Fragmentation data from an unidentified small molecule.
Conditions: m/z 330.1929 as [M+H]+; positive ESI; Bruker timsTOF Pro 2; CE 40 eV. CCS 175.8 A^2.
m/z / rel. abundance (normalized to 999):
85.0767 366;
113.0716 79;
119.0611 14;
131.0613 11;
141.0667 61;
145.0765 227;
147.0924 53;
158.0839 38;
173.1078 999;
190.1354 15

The [M+H]+ assignment implies a neutral mass of 330.1929 - 1.0073 = 329.1856 Da.
How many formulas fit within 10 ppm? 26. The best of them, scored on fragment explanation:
C17H23N5O2 +1.4 ppm, 100%
C14H24FN5O3 -2.1 ppm, 34%
C10H28N5O5P +8.6 ppm, 74%
C15H22F3N5 +8.8 ppm, 92%
C12H21F2N9 -9.6 ppm, 92%
Alternative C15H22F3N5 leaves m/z 141.0667 unexplained; C17H23N5O2 annotates it as C6H9N2O2+.
On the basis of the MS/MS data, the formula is C17H23N5O2 (+1.4 ppm; 9 rings and double bonds).
Reading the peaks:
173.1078 C11H13N2+, loss of C6H11N3O2
158.0839 C10H10N2+, loss of C7H14N3O2
147.0924 C9H11N2+, loss of C8H13N3O2
145.0765 C9H9N2+, loss of C8H15N3O2
141.0667 C6H9N2O2+, loss of C11H15N3
113.0716 C5H9N2O+, loss of C12H15N3O
85.0767 C4H9N2+, loss of C13H15N3O2
Output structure CCn1c(C(C)NC(=O)CN2CCNCC2=O)nc2ccccc21, formula C17H23N5O2.
